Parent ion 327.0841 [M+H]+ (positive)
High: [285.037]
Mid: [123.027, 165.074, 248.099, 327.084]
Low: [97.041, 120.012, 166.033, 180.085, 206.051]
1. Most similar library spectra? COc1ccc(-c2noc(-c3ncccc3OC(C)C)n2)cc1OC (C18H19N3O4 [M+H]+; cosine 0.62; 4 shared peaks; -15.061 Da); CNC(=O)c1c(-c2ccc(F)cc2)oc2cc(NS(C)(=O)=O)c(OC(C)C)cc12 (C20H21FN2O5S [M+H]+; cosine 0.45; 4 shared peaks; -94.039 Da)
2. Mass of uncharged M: 326.0759
3. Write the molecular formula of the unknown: C14H18N2O3S2
4. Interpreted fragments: 285.037 C11H13N2O3S2+, 248.099 C13H16N2OS+, 206.051 C10H10N2OS+, 165.074 C10H13S+, 123.027 C7H7S+
5. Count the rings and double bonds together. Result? 7
6. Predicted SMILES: CC(C)c1ccc(SCc2nc(CS(C)(=O)=O)no2)cc1
7. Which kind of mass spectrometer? Bruker timsTOF Pro 2
8. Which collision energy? 20 eV
